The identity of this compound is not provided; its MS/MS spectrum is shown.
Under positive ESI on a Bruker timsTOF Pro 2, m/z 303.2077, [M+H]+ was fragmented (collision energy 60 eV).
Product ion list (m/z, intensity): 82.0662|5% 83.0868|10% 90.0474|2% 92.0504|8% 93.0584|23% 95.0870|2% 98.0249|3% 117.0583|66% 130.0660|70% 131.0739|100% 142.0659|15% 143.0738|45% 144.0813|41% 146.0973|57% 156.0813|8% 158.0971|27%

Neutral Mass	302.1994
Precursor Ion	C18H27N2O2+
Formula	C18H26N2O2
Smiles	C=C(C)CC(C)C(=O)N1CCC(O)(Cc2ccccn2)CC1
